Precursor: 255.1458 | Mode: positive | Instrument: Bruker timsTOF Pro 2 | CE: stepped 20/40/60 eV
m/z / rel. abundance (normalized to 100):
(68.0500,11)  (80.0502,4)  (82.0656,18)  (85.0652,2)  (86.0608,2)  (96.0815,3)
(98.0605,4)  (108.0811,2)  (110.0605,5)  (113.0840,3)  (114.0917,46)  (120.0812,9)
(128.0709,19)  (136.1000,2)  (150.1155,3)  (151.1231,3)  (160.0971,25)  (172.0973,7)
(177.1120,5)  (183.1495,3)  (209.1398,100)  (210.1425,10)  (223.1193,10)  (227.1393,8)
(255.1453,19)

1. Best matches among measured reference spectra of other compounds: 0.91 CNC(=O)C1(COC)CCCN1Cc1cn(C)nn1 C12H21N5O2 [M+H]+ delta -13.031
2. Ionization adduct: [M+H]+
3. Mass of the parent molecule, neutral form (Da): 254.1379
4. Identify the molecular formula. C11H18N4O3
5. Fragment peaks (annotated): 209.1398 C10H17N4O+, 160.0971 C7H14NO3+, 128.0709 C6H10NO2+, 114.0917 C6H12NO+, 82.0656 C5H8N+
6. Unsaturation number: 5
7. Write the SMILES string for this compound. COCC1(C(=O)O)CCCN1Cc1cn(C)nn1
8. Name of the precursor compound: 2-(methoxymethyl)-1-[(1-methyl-1H-1,2,3-triazol-4-yl)methyl]pyrrolidine-2-carboxylic acid
